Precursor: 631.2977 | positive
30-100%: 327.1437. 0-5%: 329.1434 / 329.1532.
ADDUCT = [2M+Na]+
FORMULA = C15H20N4O3
FRAGMENTS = 327.1437 C15H20N4NaO3+
INSTRUMENT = Bruker timsTOF Pro 2
COLLISION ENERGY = 20 eV
CCS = 233.2
